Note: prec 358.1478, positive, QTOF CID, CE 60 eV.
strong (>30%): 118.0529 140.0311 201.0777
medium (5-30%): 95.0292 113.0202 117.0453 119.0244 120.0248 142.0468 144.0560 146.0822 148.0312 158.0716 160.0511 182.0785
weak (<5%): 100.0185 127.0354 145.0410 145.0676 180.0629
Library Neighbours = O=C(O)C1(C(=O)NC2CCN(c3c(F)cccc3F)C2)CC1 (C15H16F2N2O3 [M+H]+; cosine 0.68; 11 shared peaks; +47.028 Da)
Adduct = [M+H]+
Formula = C18H17F2N5O
Smiles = Cc1noc(-c2cccnc2NC2CCN(c3c(F)cccc3F)C2)n1
Name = N-[1-(2,6-difluorophenyl)pyrrolidin-3-yl]-3-(3-methyl-1,2,4-oxadiazol-5-yl)pyridin-2-amine
